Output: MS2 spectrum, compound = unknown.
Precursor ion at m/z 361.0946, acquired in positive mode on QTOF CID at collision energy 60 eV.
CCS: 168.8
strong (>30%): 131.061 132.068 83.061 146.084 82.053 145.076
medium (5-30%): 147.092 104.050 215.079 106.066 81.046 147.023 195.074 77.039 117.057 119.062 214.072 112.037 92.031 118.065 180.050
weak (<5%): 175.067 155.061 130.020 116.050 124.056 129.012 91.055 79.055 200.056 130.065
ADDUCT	[M+H]+
FRAGMENTS	147.092 C9H11N2+, 146.084 C9H10N2+, 145.076 C9H9N2+, 132.068 C8H8N2+, 131.061 C8H7N2+, 104.050 C7H6N+, 83.061 C4H7N2+, 82.053 C4H6N2+
DIAGNOSTIC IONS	77.039 = phenyl
FORMULA	C14H15F3N4O2S
GROUPS	aniline nitrogen; sulfonamide; benzene ring; pyrazole; trifluoromethyl
SMILES	Cn1cc(S(=O)(=O)N2CCN(CC(F)(F)F)c3ccccc32)cn1
NAME	1-[(1-methyl-1H-pyrazol-4-yl)sulfonyl]-4-(2,2,2-trifluoroethyl)-1,2,3,4-tetrahydroquinoxaline
